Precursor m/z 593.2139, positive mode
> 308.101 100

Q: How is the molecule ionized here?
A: [2M+Na]+
Q: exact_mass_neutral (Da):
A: 285.1113
Q: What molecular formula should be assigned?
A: C15H15N3O3
Q: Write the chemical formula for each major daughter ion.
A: 308.101 C15H15N3NaO3+
Q: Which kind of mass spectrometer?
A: Bruker timsTOF Pro 2
Q: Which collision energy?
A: 60 eV
Q: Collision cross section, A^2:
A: 251.9
